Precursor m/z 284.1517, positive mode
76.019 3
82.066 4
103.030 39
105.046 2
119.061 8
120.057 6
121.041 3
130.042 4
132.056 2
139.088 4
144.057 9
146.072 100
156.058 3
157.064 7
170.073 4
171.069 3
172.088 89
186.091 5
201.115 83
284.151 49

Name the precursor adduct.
[M+H]+
MolecularFormula:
C15H17N5O
Putative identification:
6-{4-[(5-methyl-1,2-oxazol-3-yl)methyl]piperazin-1-yl}pyridine-3-carbonitrile
Structure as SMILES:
Cc1cc(CN2CCN(c3ccc(C#N)cn3)CC2)no1
Instrument:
Bruker timsTOF Pro 2
Energy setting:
20/40/60 eV combined
